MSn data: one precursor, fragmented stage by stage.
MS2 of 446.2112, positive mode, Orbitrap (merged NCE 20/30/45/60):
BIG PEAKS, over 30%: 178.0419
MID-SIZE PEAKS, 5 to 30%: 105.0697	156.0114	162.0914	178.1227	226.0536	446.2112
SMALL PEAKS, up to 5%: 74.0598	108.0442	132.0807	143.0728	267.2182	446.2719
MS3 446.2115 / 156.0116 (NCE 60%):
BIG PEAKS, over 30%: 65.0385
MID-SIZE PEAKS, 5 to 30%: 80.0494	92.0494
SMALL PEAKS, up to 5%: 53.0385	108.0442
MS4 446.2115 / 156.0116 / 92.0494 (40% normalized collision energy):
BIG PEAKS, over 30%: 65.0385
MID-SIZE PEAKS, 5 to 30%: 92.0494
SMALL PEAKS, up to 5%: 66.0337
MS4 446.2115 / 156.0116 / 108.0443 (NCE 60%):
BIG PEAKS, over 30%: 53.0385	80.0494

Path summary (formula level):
C23H32N3O4S+, minus C17H26N2O2 gives C6H6NO2S+, minus O2S gives C6H6N+
C23H32N3O4S+, minus C17H26N2O2 gives C6H6NO2S+, minus OS gives C6H6NO+
Q: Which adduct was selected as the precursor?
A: [M+H]+
Q: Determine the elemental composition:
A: C23H31N3O4S
Q: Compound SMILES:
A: CC(C)C(=O)Nc1ccc(S(=O)(=O)NCCCN2CCOC(c3ccccc3)C2)cc1
